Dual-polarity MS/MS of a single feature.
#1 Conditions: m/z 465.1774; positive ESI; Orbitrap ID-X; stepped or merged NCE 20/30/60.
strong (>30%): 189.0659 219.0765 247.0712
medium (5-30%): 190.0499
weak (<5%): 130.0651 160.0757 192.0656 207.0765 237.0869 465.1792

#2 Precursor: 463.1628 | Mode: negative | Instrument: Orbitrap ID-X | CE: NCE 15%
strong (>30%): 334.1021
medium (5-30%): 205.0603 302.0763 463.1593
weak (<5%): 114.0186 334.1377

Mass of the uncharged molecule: 464.1701 from 465.1774 as [M+H]+; 464.1701 from 463.1628 as [M-H]-.
Question: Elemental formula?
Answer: C24H24N4O6
Question: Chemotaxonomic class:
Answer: Carboxylic acids and derivatives
Question: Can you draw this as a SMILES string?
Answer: COC(=O)C(Cc1c[nH]c2ccccc12)NC(=O)Cn1cnc2cc(OC)c(OC)cc2c1=O
